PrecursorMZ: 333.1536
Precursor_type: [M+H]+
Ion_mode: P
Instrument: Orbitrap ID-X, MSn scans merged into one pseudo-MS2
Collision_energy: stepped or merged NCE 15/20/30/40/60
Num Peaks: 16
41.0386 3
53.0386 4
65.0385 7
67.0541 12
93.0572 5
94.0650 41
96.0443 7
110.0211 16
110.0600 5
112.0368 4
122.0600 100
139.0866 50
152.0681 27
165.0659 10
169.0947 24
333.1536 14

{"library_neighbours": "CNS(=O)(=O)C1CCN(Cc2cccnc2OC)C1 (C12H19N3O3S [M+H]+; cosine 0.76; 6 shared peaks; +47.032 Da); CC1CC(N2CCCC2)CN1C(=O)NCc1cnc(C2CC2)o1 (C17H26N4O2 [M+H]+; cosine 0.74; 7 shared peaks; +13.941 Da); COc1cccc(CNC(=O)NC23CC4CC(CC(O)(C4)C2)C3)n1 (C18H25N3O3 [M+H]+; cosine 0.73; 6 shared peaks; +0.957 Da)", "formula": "C14H19F3N4O2", "fragments": "169.0947 C6H12F3N2+; 152.0681 C6H9F3N+; 139.0866 C7H11N2O+; 122.0600 C7H8NO+; 94.0650 C6H8N+", "smiles": "Cc1c[nH]c(=O)c(CNC(=O)NC2CCN(CC(F)(F)F)C2)c1"}
